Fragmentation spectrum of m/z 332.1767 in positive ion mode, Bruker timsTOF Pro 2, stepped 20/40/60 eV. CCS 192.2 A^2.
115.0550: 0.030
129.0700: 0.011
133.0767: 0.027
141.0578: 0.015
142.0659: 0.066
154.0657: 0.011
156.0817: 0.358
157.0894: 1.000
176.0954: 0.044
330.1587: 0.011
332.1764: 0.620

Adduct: [M+H]+
Formula: C21H21N3O
Smiles: Cc1ccc2cc(CNc3ccc4c(c3)CCC(=O)N4C)ccc2n1
